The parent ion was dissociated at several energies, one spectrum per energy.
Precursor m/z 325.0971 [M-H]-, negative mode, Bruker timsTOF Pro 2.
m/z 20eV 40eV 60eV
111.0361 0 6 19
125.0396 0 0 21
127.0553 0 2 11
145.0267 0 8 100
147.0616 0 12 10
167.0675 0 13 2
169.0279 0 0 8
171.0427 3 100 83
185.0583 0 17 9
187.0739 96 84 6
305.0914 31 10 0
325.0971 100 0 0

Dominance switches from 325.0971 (C16H13F4N2O-) to 145.0267 (C7H4F3-) across the collision energy range.
fragments: 305.0914 C16H12F3N2O-; 187.0739 C10H10F3-; 185.0583 C10H8F3-; 171.0427 C9H6F3-; 167.0675 C10H9F2-; 147.0616 C10H8F-; 145.0267 C7H4F3-; 127.0553 C10H7-
formula: C16H14F4N2O
smiles: CCC(C(=O)Nc1ccncc1F)c1cccc(C(F)(F)F)c1
